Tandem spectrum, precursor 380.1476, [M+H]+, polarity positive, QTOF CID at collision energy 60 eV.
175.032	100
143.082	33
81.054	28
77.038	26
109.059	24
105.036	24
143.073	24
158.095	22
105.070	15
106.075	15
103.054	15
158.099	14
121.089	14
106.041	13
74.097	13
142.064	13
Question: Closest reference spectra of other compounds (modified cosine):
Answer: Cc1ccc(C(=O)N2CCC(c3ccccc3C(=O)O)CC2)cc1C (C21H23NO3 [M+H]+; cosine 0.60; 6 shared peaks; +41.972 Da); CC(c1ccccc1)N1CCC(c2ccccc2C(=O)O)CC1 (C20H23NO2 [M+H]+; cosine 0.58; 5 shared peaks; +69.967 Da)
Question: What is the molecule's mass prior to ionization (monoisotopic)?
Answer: 379.1395
Question: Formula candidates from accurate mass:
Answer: C20H20F3NO3 (+2.1 ppm), C17H24F3NO3S (-6.8 ppm), C18H22FN3O3S (+9.8 ppm); 103 CHNOPSFCl formulas within 10 ppm
Question: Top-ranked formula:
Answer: C20H20F3NO3
Question: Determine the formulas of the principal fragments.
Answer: 158.095 C11H12N+, 143.073 C10H9N+, 77.038 C6H5+
Question: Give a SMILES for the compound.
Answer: O=C(NC1(c2cccc(C(F)(F)F)c2)CCOCC1)c1occ2c1CCC2
Question: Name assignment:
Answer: N-{4-[3-(trifluoromethyl)phenyl]oxan-4-yl}-4H,5H,6H-cyclopenta[c]furan-1-carboxamide
